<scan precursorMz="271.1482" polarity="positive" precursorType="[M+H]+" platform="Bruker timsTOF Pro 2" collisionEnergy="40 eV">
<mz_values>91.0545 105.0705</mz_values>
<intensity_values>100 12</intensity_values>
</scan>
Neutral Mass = 270.1402
Candidate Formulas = C13H22N2O2S (+2.7 ppm), C9H22N2O7 (-6.6 ppm), C10H20F2N2O4 (+6.7 ppm); 16 CHNOPSFCl formulas within 10 ppm
Formula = C13H22N2O2S
Smiles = CC(C)(C)c1ccccc1S(=O)(=O)NCCCN
